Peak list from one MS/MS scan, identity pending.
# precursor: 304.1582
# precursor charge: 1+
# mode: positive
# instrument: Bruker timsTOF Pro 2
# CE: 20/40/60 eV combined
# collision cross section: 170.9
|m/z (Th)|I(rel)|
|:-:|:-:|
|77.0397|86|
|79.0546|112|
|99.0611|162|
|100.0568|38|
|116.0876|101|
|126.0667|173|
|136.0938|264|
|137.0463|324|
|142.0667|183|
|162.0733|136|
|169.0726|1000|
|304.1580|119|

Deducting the [M+H]+ adduct from the precursor gives 304.1582 - 1.0073 = 303.1509 Da.
The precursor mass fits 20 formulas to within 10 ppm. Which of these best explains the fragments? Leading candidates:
C12H19F2N5O2 +0.8 ppm, 100%
C14H22FNO5 +9.0 ppm, 78%
C12H24F3NO2S +9.7 ppm, 76%
Checked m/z 136.0938 again - fits C6H12F2N+ under C12H19F2N5O2, nothing fits under C14H22FNO5.
Preferred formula C12H19F2N5O2 -- +0.8 ppm, RDBE 5, strongest fragment support.
Fragment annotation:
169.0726 C6H9N4O2+, loss of C6H11F2N
162.0733 C7H10F2NO+, loss of C5H10N4O
142.0667 C7H9FNO+, loss of C5H11FN4O
137.0463 C5H5N4O+, loss of C7H15F2NO
136.0938 C6H12F2N+, loss of C6H8N4O2
126.0667 C5H8N3O+, loss of C7H12F2N2O
116.0876 C6H11FN+, loss of C6H9FN4O2
99.0611 C6H8F+, loss of C6H12FN5O2
79.0546 C6H7+, loss of C6H13F2N5O2
Bond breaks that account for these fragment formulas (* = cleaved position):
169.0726 *C(=O)NCc1nnc(COC)[nH]1
162.0733 *C(=O)N1CCC(F)(F)CC1C
137.0463 *Cc1nnc(CNC(*)=O)[nH]1
136.0938 *N1CCC(F)(F)CC1C
Best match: COCc1nnc(CNC(=O)N2CCC(F)(F)CC2C)[nH]1 [C12H19F2N5O2]
